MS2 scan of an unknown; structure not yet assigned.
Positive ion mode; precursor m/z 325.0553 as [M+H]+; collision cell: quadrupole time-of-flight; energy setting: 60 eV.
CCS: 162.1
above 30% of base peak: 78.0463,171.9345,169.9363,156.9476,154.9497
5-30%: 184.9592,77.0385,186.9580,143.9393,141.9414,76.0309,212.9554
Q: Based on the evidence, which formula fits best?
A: C14H17BrN2O2
Q: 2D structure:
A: COc1ccc(Br)c(C(=O)NCC(C)(C)CC#N)c1
Q: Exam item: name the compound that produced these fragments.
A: 2-bromo-N-(3-cyano-2,2-dimethylpropyl)-5-methoxybenzamide
